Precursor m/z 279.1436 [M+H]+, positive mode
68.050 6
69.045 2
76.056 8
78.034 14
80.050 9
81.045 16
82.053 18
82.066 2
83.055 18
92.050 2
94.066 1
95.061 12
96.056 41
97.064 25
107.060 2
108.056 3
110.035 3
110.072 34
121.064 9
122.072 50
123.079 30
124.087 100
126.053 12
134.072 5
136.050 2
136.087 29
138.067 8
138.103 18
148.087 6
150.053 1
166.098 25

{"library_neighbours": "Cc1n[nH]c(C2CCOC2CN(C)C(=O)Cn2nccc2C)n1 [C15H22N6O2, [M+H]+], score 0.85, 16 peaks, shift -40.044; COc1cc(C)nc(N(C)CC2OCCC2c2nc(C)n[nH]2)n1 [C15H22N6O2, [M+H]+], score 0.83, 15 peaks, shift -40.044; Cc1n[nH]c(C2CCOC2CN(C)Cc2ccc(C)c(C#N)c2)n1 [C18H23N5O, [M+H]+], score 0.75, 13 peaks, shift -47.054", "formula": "C11H17F3N4O", "precursor_ion": "C11H18F3N4O+", "fragments": "124.087 C6H10N3+, 122.072 C6H8N3+, 96.056 C4H6N3+", "smiles": "[nH]1nc(C)nc1C1CCOC1CN(C)CC(F)(F)F", "instrument": "Bruker timsTOF Pro 2", "collision_energy": "60 eV", "ccs": "153.1"}
